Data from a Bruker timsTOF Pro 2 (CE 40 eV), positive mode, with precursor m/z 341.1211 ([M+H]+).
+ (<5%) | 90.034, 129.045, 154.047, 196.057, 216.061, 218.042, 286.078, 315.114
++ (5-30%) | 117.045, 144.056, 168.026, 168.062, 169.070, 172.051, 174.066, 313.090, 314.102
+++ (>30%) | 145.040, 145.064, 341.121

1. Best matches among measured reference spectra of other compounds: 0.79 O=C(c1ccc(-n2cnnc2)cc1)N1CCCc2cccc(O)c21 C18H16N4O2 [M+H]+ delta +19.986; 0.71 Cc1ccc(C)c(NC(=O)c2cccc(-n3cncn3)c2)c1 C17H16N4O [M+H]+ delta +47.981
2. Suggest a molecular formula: C18H14F2N4O
3. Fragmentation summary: 313.090 C16H11F2N4O+; 174.066 C9H8N3O+; 172.051 C9H6N3O+; 169.070 C9H9F2N+; 168.062 C9H8F2N+; 168.026 C8H4F2NO+; 145.064 C10H9O+; 144.056 C8H6N3+
4. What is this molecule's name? 6,7-difluoro-1-[3-(1H-1,2,4-triazol-1-yl)benzoyl]-1,2,3,4-tetrahydroquinoline
5. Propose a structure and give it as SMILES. O=C(c1cccc(-n2cncn2)c1)N1CCCc2cc(F)c(F)cc21
